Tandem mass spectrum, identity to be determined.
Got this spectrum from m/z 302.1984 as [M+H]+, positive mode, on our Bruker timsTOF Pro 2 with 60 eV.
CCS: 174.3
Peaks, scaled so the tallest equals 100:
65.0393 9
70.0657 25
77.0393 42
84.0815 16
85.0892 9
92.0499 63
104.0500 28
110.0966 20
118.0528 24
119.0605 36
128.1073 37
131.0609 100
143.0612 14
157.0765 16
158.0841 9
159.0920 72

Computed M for [M+H]+: 302.1984 - 1.0073 = 301.1911
Got 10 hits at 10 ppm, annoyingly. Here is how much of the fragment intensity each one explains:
C13H24FN5O2 -0.9 ppm, 49%
C14H28N3O2P -2.6 ppm, 49%
C16H23N5O +2.9 ppm, 100%
C13H27N5OS -8.3 ppm, 42%
C16H23N5O explains the most fragment signal, so it is taken as the formula (+2.9 ppm, 8 rings plus double bonds).
Main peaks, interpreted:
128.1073 C7H14NO+, loss of C9H10N4
110.0966 C7H12N+, loss of C9H12N4O
92.0499 C6H6N+, loss of C10H18N4O
85.0892 C5H11N+, loss of C11H13N4O
84.0815 C5H10N+, loss of C11H14N4O
77.0393 C6H5+, loss of C10H19N5O; phenyl
70.0657 C4H8N+, loss of C12H16N4O
65.0393 C5H5+, loss of C11H19N5O
Bond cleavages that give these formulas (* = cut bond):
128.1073 *CN1CC(C)OC(C)C1
77.0393 *c1ccccc1
Final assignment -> 2,6-dimethyl-4-[3-(1-phenyl-1H-1,2,3,4-tetrazol-5-yl)propyl]morpholine, C16H23N5O, c1cccc(-n2nnnc2CCCN2CC(C)OC(C)C2)c1
